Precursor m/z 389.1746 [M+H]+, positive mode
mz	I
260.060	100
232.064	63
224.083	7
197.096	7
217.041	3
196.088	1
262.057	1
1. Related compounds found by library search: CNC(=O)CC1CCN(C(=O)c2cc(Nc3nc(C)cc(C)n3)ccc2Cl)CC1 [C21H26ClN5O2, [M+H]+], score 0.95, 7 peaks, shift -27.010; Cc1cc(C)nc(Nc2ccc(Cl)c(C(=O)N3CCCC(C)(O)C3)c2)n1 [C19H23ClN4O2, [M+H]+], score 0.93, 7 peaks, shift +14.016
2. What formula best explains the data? C20H25ClN4O2
3. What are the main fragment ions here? 260.060 C13H11ClN3O+, 232.064 C12H11ClN3+, 224.083 C13H10N3O+, 217.041 C13H10ClO+
4. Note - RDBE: 10
5. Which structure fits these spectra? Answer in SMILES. Cc1cc(C)nc(Nc2ccc(Cl)c(C(=O)N3CCC(CCCO)C3)c2)n1
6. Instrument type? Bruker timsTOF Pro 2
7. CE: 40 eV
8. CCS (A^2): 196.1
